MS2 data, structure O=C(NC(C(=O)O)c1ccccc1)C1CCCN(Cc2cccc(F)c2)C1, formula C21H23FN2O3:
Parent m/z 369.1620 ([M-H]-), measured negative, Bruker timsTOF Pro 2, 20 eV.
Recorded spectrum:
188.1076	16
200.1074	3
287.1537	2
305.1652	6
325.1723	100
Ion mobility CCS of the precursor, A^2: 210.6
